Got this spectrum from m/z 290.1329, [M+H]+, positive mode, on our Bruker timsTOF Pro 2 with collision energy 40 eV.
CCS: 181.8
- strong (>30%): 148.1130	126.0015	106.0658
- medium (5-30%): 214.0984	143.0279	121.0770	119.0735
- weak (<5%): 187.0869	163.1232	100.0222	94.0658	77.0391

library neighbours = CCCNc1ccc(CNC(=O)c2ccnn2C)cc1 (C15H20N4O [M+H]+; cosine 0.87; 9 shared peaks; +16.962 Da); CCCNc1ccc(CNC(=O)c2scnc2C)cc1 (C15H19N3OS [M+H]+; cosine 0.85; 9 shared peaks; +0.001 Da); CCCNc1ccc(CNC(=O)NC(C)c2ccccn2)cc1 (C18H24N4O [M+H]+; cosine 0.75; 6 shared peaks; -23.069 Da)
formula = C15H19N3OS
fragments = 148.1130 C10H14N+; 143.0279 C5H7N2OS+; 126.0015 C5H4NOS+; 121.0770 C7H9N2+; 106.0658 C7H8N+
rdbe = 8
name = 3-methyl-N-{[4-(propylamino)phenyl]methyl}-1,2-thiazole-4-carboxamide
smiles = CCCNc1ccc(CNC(=O)c2csnc2C)cc1
